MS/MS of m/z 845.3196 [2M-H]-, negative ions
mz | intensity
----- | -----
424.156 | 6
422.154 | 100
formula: C23H25N3O3S
rdbe: 13
instrument: Bruker timsTOF Pro 2
collision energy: 40 eV
ccs: 285.1
